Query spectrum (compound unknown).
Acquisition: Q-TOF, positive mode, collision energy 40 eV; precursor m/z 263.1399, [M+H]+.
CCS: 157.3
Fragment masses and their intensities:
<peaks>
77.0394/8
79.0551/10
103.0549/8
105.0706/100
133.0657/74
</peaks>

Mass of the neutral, [M+H]+ basis: 263.1399 - 1.0073 = 262.1326 Da
Of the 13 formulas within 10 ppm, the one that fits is C14H18N2O3 (+3.4 ppm, RDBE 7).
Fragment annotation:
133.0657 C9H9O+, loss of C5H10N2O2
105.0706 C8H9+, loss of C6H10N2O3
103.0549 C8H7+, loss of C6H12N2O3
77.0394 C6H5+, loss of C8H14N2O3; phenyl
Each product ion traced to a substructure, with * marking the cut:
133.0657 *C(=O)c1c(C)cccc1C
105.0706 *c1c(C)cccc1C
103.0549 *c1c(C)cccc1C
Candidate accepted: C1(O)(C(N)=O)CCN(C(=O)c2c(C)cccc2C)C1, C14H18N2O3.
